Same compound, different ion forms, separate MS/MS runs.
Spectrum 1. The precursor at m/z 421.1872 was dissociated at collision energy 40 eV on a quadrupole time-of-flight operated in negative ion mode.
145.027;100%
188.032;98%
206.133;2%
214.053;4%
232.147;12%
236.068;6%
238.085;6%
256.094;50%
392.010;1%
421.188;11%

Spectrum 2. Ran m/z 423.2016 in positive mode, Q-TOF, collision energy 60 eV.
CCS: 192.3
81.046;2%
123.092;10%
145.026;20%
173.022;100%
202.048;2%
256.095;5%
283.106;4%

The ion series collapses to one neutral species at 422.1945 from 421.1872 as [M-H]-; 422.1943 from 423.2016 as [M+H]+.
formula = C21H25F3N4O2
fragments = from the [M+H]+ precursor, 283.106 C14H14F3N2O+; 256.095 C13H13F3NO+; 173.022 C8H4F3O+; 145.026 C7H4F3+; 123.092 C7H11N2+
smiles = CC(CNC(=O)C1CCN(C(=O)c2ccc(C(F)(F)F)cc2)CC1)Cn1cccn1
